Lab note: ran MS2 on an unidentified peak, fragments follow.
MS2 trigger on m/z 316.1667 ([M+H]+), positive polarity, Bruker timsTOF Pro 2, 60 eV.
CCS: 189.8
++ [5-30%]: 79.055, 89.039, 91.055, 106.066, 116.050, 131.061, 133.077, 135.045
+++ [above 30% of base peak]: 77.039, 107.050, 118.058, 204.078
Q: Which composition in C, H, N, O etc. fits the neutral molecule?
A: C17H21N3O3
Q: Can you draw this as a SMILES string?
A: C1CCC(OC(=O)c2ccc(-n3cncn3)c(C)c2)CC1OC
